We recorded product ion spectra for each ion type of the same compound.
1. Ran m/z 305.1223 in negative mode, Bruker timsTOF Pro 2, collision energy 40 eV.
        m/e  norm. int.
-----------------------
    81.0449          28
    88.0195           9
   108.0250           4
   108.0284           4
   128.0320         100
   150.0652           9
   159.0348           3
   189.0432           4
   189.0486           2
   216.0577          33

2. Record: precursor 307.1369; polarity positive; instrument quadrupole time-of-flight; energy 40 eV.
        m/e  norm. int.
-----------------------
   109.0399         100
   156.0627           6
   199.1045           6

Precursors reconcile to 306.1296 from 305.1223 as [M-H]-; 306.1296 from 307.1369 as [M+H]+.
Determine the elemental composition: C15H16F2N4O. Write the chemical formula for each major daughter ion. from the [M+H]+ precursor, 199.1045 C10H13F2N2+, 156.0627 C8H8F2N+, 109.0399 C5H5N2O+. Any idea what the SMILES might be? Cc1cc(C(=O)N2CCN(c3cc(F)ccc3F)CC2)[nH]n1.
